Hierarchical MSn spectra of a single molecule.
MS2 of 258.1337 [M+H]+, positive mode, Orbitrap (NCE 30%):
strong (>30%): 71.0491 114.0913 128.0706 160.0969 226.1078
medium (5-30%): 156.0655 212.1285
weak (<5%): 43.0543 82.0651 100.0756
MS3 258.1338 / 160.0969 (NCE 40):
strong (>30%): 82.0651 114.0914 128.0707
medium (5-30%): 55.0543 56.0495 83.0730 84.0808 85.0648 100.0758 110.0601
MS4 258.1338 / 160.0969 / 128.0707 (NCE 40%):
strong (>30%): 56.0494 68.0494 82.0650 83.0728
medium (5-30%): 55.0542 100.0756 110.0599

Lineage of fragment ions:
C12H20NO5+, minus C5H6O2 gives C7H14NO3+, minus CH4O gives C6H10NO2+
Question: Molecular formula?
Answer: C12H19NO5
Question: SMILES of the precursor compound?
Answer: COCC1(C(=O)O)CCCN1C(=O)C1CCCO1
